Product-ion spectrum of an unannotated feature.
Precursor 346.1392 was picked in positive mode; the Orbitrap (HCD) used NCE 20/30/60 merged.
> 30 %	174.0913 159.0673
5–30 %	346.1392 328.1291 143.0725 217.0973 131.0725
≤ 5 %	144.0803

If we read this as [M+H]+, the neutral should be 346.1392 - 1.0073 = 345.1319 Da.
Neutral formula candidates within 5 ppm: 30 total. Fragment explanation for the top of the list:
C15H21F2N3O2S -1.0 ppm, 100%
C11H20N7O4P +1.4 ppm, 100%
C17H19N3O5 -1.6 ppm, 100%
C10H25ClN5O4P -3.9 ppm, 98%
Tied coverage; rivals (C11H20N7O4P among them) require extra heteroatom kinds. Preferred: C17H19N3O5, -1.6 ppm, RDBE 10.
Assigned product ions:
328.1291 C17H18N3O4+, loss of water (H2O)
217.0973 C12H13N2O2+, loss of C5H7NO3
174.0913 C11H12NO+, loss of C6H8N2O4
159.0673 C10H9NO+, loss of C7H11N2O4
143.0725 C10H9N+, loss of C7H11N2O5
131.0725 C9H9N+, loss of C8H11N2O5
Substructure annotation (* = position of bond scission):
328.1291 *C(=O)CCC1NC(=O)N(CCc2c[nH]c3ccc(OC)cc23)C1=O
174.0913 *CCc1c[nH]c2ccc(OC)cc12
159.0673 *Cc1c[nH]c2ccc(OC)cc12
143.0725 *CCc1c[nH]c2ccc(*)cc12
Identify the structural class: Organoheterocyclic compounds / Azolidines
Formula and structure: C17H19N3O5; c1(OC)ccc2[nH]cc(CCN3C(=O)NC(CCC(=O)O)C3=O)c2c1
